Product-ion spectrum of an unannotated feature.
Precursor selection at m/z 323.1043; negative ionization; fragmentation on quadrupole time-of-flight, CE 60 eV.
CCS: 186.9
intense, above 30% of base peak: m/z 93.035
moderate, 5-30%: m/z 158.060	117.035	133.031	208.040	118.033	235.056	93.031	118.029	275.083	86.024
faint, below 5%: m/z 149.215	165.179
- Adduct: [M-H]-
- What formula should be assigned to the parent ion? C18H15N2O4-
- Identify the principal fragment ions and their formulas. 275.083 C17H11N2O2-, 133.031 C8H5O2-, 118.029 C7H4NO-, 117.035 C8H5O-, 93.035 C6H5O-
- Formula: C18H16N2O4
- Resolved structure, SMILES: O=C(NC1COc2ccccc21)c1cccc(N2CCOC2=O)c1
